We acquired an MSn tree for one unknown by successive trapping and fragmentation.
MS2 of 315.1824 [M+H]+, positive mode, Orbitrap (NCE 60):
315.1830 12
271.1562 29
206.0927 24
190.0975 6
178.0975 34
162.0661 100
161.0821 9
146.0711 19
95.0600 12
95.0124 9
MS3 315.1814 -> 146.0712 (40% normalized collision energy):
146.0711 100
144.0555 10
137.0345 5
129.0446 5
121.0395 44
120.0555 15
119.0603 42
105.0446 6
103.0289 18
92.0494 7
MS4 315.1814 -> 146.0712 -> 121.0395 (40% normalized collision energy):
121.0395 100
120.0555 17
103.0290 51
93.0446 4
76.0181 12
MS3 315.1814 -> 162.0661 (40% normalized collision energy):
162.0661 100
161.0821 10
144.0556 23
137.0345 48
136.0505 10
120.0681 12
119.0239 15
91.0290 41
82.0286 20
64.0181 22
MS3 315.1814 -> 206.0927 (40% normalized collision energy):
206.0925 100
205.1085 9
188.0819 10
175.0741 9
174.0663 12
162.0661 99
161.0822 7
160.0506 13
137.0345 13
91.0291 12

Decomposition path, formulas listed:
C17H23N4O2+ -(C9H15NO2)-> C8H8N3+
- Assigned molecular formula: C17H22N4O2
- Deduced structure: c1cc(-c2noc(C3CCCCC3)n2)cc(N2CCOCC2)n1
- Putative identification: 4-[4-(5-CYCLOHEXYL-1,2,4-OXADIAZOL-3-YL)PYRIDIN-2-YL]MORPHOLINE
